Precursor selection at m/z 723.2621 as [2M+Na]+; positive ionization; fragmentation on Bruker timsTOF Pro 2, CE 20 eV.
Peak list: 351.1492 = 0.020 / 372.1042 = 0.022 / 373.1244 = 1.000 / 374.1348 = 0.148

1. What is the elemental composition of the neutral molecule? C17H17F3N4O
2. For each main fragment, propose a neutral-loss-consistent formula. 373.1244 C17H17F3N4NaO+
